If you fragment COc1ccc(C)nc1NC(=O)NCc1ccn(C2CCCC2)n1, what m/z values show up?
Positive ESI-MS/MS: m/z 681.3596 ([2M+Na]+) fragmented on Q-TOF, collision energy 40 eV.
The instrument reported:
# ≤ 5 %
214.096 [C10H13N3NaO+]
# 5–30 %
188.116 [C9H15N3Na+]
# > 30 %
161.069 [C7H10N2NaO+] / 352.175 [C17H23N5NaO2+]
Ion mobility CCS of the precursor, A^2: 261.0
